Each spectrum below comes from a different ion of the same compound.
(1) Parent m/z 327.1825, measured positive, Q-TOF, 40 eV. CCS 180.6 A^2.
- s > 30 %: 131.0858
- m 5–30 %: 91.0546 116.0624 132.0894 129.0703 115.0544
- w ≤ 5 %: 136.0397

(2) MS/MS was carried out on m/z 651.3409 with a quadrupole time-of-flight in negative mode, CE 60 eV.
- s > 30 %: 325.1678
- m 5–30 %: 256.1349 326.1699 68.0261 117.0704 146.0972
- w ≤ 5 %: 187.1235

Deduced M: 326.1752 from 327.1825 as [M+H]+, 326.1741 from 651.3409 as [2M-H]-.
1. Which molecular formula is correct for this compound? C18H22N4O2
2. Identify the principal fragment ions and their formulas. from the [M+H]+ precursor, 131.0858 C10H11+, 129.0703 C10H9+, 116.0624 C9H8+, 115.0544 C9H7+, 91.0546 C7H7+
3. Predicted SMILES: O=C(O)C1CC(NCc2ccc(C3CC3)cc2)C(n2ccnn2)C1
